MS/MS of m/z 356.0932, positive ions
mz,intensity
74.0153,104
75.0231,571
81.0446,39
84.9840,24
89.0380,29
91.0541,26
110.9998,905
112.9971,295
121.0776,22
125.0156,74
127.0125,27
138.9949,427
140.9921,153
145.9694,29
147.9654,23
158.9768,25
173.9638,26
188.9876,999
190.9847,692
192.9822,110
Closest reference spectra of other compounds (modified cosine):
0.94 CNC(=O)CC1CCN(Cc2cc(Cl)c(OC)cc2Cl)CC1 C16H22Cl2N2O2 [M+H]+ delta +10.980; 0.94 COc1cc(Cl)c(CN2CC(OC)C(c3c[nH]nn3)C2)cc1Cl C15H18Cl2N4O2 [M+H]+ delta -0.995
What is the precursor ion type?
[M+H]+
Which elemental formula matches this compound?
C16H19Cl2N3O2
What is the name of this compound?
[(2,5-dichloro-4-methoxyphenyl)methyl]({[(2S,3R)-2-(1H-pyrazol-4-yl)oxolan-3-yl]methyl})amine
Putative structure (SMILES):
COc1cc(Cl)c(CNCC2CCOC2c2cn[nH]c2)cc1Cl
Which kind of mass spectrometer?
Bruker timsTOF Pro 2
Collision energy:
60 eV
CCS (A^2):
182.7
